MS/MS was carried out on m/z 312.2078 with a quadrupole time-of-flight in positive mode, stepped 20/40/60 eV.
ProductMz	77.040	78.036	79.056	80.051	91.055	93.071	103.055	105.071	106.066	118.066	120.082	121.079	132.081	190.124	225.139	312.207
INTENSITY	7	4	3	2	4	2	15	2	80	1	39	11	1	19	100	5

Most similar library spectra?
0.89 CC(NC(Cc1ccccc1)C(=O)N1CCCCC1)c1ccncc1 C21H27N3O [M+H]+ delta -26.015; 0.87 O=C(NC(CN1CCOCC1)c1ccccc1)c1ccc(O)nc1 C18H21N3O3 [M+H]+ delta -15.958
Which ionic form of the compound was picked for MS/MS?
[M+H]+
Give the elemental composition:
C19H25N3O
What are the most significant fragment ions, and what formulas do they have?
225.139 C15H17N2+, 190.124 C12H16NO+, 120.082 C8H10N+, 106.066 C7H8N+, 103.055 C8H7+, 91.055 C7H7+, 78.036 C5H4N+, 77.040 C6H5+
Functional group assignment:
secondary amine; tertiary amine; benzene ring; pyridine; morpholine
Translate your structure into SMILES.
CC(NCC(c1ccccc1)N1CCOCC1)c1ccncc1
